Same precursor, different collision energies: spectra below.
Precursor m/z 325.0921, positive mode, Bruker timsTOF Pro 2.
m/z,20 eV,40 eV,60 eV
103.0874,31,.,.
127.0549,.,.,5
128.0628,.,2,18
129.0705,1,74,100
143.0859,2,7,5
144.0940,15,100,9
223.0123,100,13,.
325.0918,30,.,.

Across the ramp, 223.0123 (C11H12Br+) is the base peak at the low end and 129.0705 (C10H9+) at the high end.
Fragmented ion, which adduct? [M+H]+. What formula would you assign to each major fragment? 223.0123 C11H12Br+, 144.0940 C11H12+, 129.0705 C10H9+, 128.0628 C10H8+, 103.0874 C4H11N2O+. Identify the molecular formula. C15H21BrN2O. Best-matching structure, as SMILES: CN(C)CC(=O)NC1CCCCc2cc(Br)ccc21. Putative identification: N-{2-bromo-6,7,8,9-tetrahydro-5H-benzo[7]annulen-5-yl}-2-(dimethylamino)acetamide.
